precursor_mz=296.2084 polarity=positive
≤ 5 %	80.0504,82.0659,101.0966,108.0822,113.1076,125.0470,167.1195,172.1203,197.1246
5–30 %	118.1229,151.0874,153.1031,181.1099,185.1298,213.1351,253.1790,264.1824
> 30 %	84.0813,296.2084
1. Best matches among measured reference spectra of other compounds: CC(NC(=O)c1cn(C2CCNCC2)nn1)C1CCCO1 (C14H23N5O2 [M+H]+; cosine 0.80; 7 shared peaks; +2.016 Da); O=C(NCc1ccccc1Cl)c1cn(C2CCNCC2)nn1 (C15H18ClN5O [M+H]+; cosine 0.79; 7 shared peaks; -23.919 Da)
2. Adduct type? [M+H]+
3. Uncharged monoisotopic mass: 295.2008
4. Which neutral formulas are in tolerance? C14H25N5O2 (+1.0 ppm), C12H30N3O3P (-4.6 ppm), C13H30ClN3O2 (-5.2 ppm), C13H29NO6 (+5.5 ppm), C12H24F3N5 (+9.3 ppm); 7 CHNOPSFCl formulas within 10 ppm
5. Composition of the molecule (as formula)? C14H25N5O2
6. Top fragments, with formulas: 264.1824 C13H22N5O+; 213.1351 C9H17N4O2+; 181.1099 C8H13N4O+; 118.1229 C6H16NO+; 84.0813 C5H10N+
7. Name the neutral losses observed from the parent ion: CH4O (methanol) to 264.1824
8. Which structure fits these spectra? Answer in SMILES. COCC(NC(=O)c1cn(C2CCNCC2)nn1)C(C)C
9. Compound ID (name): N-(1-methoxy-3-methylbutan-2-yl)-1-(piperidin-4-yl)-1H-1,2,3-triazole-4-carboxamide
10. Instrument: Bruker timsTOF Pro 2
11. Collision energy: 20 eV
12. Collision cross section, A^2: 176.1
